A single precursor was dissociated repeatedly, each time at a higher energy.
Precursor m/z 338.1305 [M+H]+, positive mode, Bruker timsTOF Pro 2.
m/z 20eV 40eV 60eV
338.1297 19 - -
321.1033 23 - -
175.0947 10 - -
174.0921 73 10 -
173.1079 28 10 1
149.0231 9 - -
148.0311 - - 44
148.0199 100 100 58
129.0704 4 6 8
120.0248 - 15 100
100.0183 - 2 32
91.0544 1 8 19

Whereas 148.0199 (C8H3FNO+) is the most intense fragment under gentle conditions, 120.0248 (C7H3FN+) prevails under harsh ones.
- Determine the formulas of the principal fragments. 321.1033 C19H14FN2O2+; 148.0199 C8H3FNO+; 120.0248 C7H3FN+; 100.0183 C7H2N+; 91.0544 C7H7+
- Which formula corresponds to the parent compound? C19H16FN3O2
- Candidate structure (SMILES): N#Cc1cc(C(=O)NC2CCC(=O)NC2c2ccccc2)ccc1F
